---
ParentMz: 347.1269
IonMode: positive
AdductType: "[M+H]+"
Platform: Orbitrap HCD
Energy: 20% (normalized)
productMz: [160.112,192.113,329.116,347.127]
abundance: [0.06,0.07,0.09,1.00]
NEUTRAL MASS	346.1197
FORMULA	C17H19ClN4O2
FRAGMENTS	329.116 C17H18ClN4O+, 192.113 C10H14N3O+, 160.112 C11H14N+
GROUPS	amide, benzene ring, pyrimidine, aryl chloride
SMILES	Cc1nccc(NC2COCCC2NC(=O)c2ccc(Cl)cc2)n1
NAME	4-chloro-N-[(3S,4S)-3-[(2-methylpyrimidin-4-yl)amino]oxan-4-yl]benzamide
